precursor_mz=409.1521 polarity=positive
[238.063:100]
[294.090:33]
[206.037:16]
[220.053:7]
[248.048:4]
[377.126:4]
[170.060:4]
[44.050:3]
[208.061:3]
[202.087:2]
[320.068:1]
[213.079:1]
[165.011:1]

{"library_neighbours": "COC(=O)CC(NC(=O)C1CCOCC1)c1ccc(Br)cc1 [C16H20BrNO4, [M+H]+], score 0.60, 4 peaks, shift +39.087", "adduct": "[M+H]+", "neutral_mass": "408.1452", "formula": "C20H25ClN2O5", "rdbe": "9", "name": "Levamlodipine", "smiles": "O(CCN)CC1=C(C(=O)OCC)C(c2ccccc2Cl)C(C(=O)OC)=C(C)N1", "instrument": "Orbitrap ID-X", "collision_energy": "NCE 20%"}
